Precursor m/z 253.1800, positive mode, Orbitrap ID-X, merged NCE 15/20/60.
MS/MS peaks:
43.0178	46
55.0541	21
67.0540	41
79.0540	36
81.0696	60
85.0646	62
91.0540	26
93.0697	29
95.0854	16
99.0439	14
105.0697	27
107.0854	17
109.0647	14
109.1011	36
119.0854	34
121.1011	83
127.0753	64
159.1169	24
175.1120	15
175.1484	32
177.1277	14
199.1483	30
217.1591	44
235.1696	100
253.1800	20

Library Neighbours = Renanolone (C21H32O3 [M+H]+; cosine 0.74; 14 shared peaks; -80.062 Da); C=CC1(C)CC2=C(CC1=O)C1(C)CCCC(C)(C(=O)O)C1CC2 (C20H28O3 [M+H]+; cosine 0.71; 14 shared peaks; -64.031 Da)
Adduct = [M+H]+
Candidate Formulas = C15H24O3 (+0.7 ppm), C8H24N6OS (-2.0 ppm), C12H25FO4 (-3.8 ppm), C10H25ClN4O (+4.1 ppm); 6 CHNOPSFCl formulas within 5 ppm
Formula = C15H24O3
Neutral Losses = H2O (water) to 235.1696
Class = Fatty Acyls / Fatty acids and conjugates
Smiles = C=C(C=CC(CCC(=O)O)C(C)C)CCC(C)=O
